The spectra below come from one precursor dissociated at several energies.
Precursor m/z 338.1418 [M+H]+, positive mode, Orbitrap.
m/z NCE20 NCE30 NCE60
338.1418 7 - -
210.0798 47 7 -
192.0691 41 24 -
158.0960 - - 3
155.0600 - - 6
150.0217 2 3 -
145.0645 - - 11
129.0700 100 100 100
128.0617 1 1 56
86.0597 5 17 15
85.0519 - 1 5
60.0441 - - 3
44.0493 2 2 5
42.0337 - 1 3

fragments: 210.0798 C7H16NO4S+; 192.0691 C7H14NO3S+; 145.0645 C10H9O+; 129.0700 C10H9+; 128.0617 C10H8+; 86.0597 C4H8NO+
formula: C17H23NO4S
smiles: CC(C)S(=O)(=O)CC(=O)N1CCOC2(CCc3ccccc32)C1
